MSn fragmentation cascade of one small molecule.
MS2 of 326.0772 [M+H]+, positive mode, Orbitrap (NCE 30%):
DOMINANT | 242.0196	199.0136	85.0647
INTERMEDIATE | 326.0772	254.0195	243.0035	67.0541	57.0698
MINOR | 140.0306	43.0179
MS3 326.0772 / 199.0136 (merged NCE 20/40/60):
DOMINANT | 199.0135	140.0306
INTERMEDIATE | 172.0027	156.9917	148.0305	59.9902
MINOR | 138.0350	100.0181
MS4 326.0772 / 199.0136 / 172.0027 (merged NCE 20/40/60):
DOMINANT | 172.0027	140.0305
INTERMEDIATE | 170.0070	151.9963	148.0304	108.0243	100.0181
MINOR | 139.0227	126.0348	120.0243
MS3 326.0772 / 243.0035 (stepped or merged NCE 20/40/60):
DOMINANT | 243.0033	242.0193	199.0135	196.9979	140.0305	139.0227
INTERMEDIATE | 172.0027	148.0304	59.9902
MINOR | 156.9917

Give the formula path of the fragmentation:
C14H14F2N3O2S+, minus C6H9NO2 gives C8H5F2N2S+, minus CHN gives C7H4F2NS+
1. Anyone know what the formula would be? C14H13F2N3O2S
2. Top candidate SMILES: O=C(NCC1CCCO1)c1nnc(-c2c(F)cccc2F)s1
